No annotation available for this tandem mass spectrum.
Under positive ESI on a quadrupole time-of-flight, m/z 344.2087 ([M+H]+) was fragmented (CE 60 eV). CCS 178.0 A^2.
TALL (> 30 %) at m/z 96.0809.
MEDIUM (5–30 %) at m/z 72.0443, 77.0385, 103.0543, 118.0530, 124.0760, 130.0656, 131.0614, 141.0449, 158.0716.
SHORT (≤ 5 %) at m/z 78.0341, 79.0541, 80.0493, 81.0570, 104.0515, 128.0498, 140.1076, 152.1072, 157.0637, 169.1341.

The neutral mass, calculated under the [M+H]+ assumption, is 344.2087 - 1.0073 = 343.2014 Da.
How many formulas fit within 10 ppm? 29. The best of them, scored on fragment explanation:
C18H25N5O2 +1.7 ppm, 98%
C13H23F2N9 -8.8 ppm, 83%
C23H25N3 -10.0 ppm, 89%
Assigning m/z 124.0760 as C7H10NO+ works for C18H25N5O2; the same peak has no subformula in C23H25N3.
The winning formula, C18H25N5O2, shows a +1.7 ppm deviation and RDBE 9.
Main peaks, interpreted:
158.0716 C9H8N3+, loss of C9H18N2O2
141.0449 C9H5N2+, loss of C9H21N3O2
131.0614 C8H7N2+, loss of C10H19N3O2
124.0760 C7H10NO+, loss of C11H16N4O
118.0530 C7H6N2+, loss of C11H20N3O2
96.0809 C6H10N+, loss of C12H16N4O2
81.0570 C5H7N+, loss of C13H19N4O2
77.0385 C6H5+, loss of C12H21N5O2
72.0443 C3H6NO+, loss of C15H20N4O
Cleaved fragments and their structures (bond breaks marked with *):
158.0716 *Cc1c[nH]nc1-c1cccnc1
124.0760 *CN1CCCC(O)(C*)C1
72.0443 *C(=O)N(C)C
On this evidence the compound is 2-(3-hydroxy-1-{[3-(pyridin-3-yl)-1H-pyrazol-4-yl]methyl}piperidin-3-yl)-N,N-dimethylacetamide (C18H25N5O2), SMILES c1[nH]nc(-c2cccnc2)c1CN1CCCC(O)(CC(=O)N(C)C)C1.
Stereochemistry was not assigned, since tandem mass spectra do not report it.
